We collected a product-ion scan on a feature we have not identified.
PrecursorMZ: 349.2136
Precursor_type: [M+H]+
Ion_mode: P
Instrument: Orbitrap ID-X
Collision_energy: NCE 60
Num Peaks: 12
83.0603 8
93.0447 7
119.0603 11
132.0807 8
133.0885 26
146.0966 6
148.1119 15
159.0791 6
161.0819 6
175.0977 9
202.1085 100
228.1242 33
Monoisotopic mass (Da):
348.2062
Base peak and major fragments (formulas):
228.1242 C12H14N5+; 202.1085 C10H12N5+; 133.0885 C9H11N+
Suggest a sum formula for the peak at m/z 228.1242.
C12H14N5+
Interpret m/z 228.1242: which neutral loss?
C8H11N
What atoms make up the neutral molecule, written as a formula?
C20H24N6
Unsaturation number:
12
Which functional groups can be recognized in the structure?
aniline nitrogen, benzene ring, piperazine, pyrazole, pyrimidine
Structure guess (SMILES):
Cc1cnn(-c2cc(N3CCN(c4cccc(C)c4C)CC3)ncn2)c1
